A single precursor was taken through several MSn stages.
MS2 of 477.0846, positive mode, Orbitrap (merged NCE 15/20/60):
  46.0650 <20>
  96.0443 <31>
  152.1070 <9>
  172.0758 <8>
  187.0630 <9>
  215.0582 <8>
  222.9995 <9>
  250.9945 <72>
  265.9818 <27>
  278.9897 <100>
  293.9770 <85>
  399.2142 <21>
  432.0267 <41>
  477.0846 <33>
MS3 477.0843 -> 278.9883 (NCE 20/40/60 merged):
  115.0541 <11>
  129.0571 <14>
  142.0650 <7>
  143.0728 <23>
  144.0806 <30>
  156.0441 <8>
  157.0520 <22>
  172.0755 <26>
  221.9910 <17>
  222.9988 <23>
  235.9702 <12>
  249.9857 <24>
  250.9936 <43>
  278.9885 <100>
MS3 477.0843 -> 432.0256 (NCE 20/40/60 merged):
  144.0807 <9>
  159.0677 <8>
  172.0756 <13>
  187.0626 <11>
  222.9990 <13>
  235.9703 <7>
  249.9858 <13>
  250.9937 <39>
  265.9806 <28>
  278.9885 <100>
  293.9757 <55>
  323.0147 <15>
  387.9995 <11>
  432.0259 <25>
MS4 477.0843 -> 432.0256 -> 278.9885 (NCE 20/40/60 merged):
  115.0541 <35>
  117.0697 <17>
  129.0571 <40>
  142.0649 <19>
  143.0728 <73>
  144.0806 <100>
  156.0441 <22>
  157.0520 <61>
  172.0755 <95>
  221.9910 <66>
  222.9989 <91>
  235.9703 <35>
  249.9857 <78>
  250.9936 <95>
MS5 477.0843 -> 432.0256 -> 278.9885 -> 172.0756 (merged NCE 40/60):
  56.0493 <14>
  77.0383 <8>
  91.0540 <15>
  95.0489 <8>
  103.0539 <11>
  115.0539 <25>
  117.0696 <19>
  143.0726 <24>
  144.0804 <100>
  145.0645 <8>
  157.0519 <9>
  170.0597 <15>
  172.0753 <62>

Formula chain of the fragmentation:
C22H26BrN2O3S+ -(C2H7N)-> C20H19BrNO3S+
ADDUCT: [M+H]+
FORMULA: C22H25BrN2O3S
CLASS: Indoles and derivatives / Indolecarboxylic acids and derivatives
SMILES: CCOC(=O)c1c(CSc2ccccc2)n(C)c2cc(Br)c(O)c(CN(C)C)c12
NAME: Arbidol
